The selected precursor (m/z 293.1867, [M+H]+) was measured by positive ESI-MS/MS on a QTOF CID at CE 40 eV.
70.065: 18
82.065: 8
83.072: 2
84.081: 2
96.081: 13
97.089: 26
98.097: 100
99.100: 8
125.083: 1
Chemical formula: C16H24N2O3. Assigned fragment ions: 98.097 C6H12N+; 97.089 C6H11N+; 96.081 C6H10N+; 82.065 C5H8N+; 70.065 C4H8N+. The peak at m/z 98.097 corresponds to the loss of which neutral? C10H13NO3. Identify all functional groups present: amide; tertiary amine; benzene ring; piperidine. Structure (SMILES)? CCOc1ccccc1OCC(=O)NC1CCCN(C)C1. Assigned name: 2-(2-ethoxyphenoxy)-N-(1-methylpiperidin-3-yl)acetamide.
